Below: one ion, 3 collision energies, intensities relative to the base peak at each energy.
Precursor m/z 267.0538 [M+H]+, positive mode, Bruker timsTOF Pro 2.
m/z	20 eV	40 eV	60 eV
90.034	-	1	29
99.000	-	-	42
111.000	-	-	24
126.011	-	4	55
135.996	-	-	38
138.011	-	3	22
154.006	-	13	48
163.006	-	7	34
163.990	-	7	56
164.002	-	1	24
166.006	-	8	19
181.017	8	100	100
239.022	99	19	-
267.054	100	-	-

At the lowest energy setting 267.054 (C12H12ClN2O3+) is the base peak; at the highest, 181.017 (C8H6ClN2O+) is.
Question: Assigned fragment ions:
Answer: 239.022 C10H8ClN2O3+, 181.017 C8H6ClN2O+, 163.990 C8H3ClNO+, 163.006 C8H4ClN2+
Question: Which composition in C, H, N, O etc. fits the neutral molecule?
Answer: C12H11ClN2O3
Question: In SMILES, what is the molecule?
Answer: CCOC(=O)Cn1cnc2cc(Cl)ccc2c1=O
Question: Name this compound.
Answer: ethyl 2-(7-chloro-4-oxo-3,4-dihydroquinazolin-3-yl)acetate
